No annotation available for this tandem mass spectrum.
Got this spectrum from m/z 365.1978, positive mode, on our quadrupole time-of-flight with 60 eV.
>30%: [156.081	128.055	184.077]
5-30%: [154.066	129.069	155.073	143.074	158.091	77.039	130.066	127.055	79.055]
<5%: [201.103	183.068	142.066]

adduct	[M+H]+
formula	C21H24N4O2
groups	amide, alcohol, benzene ring, pyridine, pyrazole
smiles	CCc1cnc2ccccc2c1C(=O)NC1CC(Cn2cccn2)CC1O
